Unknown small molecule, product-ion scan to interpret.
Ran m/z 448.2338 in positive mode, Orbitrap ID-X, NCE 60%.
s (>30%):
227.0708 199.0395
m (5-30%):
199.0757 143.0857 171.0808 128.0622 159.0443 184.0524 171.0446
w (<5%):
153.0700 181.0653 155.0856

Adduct [M+NH4]+ -> M = 448.2338 - 18.0338 = 430.2000 Da
A 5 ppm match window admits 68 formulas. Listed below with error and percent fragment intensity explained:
C23H28F2N4S -0.7 ppm, 73%
C25H26N4O3 -1.2 ppm, 100%
C17H28ClFN8O2 -1.9 ppm, 72%
C24H30O7 +1.9 ppm, 100%
Rather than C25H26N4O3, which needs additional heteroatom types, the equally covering C24H30O7 is selected (+1.9 ppm, RDBE 10).
The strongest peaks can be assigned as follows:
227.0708 C14H11O3+, loss of C10H23NO4
199.0757 C13H11O2+, loss of C11H23NO5
199.0395 C12H7O3+, loss of C12H27NO4
184.0524 C12H8O2+, loss of C12H26NO5
171.0808 C12H11O+, loss of C12H23NO6
171.0446 C11H7O2+, loss of C13H27NO5
159.0443 C10H7O2+, loss of C14H27NO5
Possible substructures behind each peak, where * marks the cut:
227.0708 *C1c2c(ccc3ccc(=O)oc23)OC1C(*)(C)C
Biosynthetic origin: Shikimates and Phenylpropanoids; Coumarins; Furocoumarins
So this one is Athamantin, C24H30O7, with SMILES CC(C)CC(=O)OC1c2c(ccc3ccc(=O)oc23)OC1C(C)(C)OC(=O)CC(C)C.
